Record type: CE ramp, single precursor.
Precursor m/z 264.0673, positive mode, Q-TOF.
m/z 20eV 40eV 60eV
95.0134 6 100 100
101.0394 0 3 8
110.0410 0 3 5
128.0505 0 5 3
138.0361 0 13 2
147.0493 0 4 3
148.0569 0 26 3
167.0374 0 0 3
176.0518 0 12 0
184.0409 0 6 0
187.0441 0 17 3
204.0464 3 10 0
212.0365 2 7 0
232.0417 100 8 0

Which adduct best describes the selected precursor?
[M+H]+
Which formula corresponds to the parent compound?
C13H10FNO4
Q: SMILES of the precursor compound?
COC(=O)c1ccc(F)c(NC(=O)c2ccoc2)c1
Common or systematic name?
methyl 4-fluoro-3-(furan-3-amido)benzoate
